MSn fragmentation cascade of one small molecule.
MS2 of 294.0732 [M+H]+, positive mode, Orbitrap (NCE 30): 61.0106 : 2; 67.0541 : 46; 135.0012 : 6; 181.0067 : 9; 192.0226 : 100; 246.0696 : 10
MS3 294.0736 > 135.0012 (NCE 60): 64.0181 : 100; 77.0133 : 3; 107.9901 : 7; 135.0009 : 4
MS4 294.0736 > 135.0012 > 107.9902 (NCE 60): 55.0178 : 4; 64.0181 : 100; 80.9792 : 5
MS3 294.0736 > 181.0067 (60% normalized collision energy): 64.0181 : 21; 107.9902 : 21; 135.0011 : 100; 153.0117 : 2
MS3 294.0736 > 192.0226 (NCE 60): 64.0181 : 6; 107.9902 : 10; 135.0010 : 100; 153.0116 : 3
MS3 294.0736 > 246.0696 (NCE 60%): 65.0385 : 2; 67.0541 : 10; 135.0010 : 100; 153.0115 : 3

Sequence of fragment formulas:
C13H16N3OS2+ -(C7H13NOS)-> C6H3N2S+ -(CHN)-> C5H2NS+
C13H16N3OS2+ -(C5H10S)-> C8H6N3OS+
C13H16N3OS2+ -(CH4S)-> C12H12N3OS+
{"formula": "C13H15N3OS2", "smiles": "CSCC1CCCN1C(=O)c1ncnc2sccc12"}
